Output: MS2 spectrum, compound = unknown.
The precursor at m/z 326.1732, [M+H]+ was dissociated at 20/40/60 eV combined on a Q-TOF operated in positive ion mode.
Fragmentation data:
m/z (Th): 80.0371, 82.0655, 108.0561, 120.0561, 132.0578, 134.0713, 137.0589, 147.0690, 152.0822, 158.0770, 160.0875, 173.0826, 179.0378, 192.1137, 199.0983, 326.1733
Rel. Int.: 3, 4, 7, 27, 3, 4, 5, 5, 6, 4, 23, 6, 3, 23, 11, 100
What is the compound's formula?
C16H19N7O
Name:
2-({[(2R,4R)-4-methoxy-1-(pyrimidin-4-yl)pyrrolidin-2-yl]methyl}amino)-6-methylpyrimidine-4-carbonitrile
Deduced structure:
COC1CC(CNc2nc(C)cc(C#N)n2)N(c2ccncn2)C1
